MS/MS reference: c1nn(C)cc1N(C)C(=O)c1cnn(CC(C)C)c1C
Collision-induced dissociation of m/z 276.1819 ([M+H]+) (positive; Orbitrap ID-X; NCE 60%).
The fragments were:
strong (>30%): 109.0400 [C5H5N2O+] 110.0717 [C5H8N3+]
medium (5-30%): 42.0340 [C2H4N+] 57.0700 [C4H9+] 71.0605 83.0606 [C4H7N2+] 112.0874 [C5H10N3+]
weak (<5%): 41.0387 [C3H5+] 68.0132 69.0449 [C3H5N2+] 85.0763 95.0607 [C5H7N2+]
